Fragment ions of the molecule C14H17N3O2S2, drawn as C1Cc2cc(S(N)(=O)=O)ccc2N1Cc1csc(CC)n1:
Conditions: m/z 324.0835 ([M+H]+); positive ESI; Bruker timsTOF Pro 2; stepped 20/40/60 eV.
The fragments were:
+++ (30-100%)	126.038 [C6H8NS+]; 70.995; 245.110 [C14H17N2S+]
++ (5-30%)	243.096 [C14H15N2S+]; 259.091; 244.102 [C14H16N2S+]; 118.065 [C8H8N+]; 182.028 [C8H8NO2S+]; 134.061; 324.084 [C14H18N3O2S2+]; 204.048; 128.033
+ (0-5%)	307.058 [C14H15N2O2S2+]; 117.057 [C8H7N+]; 156.081; 188.053
Collision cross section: 176.3
